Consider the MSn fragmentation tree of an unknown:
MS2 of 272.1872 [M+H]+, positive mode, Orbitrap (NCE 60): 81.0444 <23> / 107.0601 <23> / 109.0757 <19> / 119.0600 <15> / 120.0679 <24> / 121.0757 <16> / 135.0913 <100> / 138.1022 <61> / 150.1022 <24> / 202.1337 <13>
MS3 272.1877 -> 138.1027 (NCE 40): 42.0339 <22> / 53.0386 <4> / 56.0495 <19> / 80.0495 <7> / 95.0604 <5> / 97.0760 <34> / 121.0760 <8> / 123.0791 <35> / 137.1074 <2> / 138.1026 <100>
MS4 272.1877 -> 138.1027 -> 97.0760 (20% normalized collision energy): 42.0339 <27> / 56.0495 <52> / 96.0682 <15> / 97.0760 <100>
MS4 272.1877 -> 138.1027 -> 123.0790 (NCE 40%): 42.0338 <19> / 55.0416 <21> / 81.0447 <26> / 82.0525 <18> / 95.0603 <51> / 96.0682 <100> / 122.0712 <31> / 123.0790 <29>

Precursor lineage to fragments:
C15H22N5+ -(C8H10N2)-> C7H12N3+ -(C2H3N)-> C5H9N2+
C15H22N5+ -(C8H10N2)-> C7H12N3+ -(CH3)-> C6H9N3+
- Write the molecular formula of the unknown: C15H21N5
- Report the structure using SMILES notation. CCc1cc(N2CCC(c3ncc[nH]3)CC2)nc(C)n1
